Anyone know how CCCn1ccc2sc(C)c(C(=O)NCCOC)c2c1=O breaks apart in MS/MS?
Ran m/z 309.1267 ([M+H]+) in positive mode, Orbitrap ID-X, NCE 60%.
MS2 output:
{"mzs": [252.0691, 234.0586, 233.0745, 210.0221, 194.0271, 192.0114, 191.0274, 164.0165, 59.0491], "intensities": [20, 23, 2, 100, 3, 26, 15, 29, 9], "assignment": ["", "C12H12NO2S+", "C12H13N2OS+", "", "C9H8NO2S+", "C9H6NO2S+", "C9H7N2OS+", "C8H6NOS+", "C3H7O+"]}
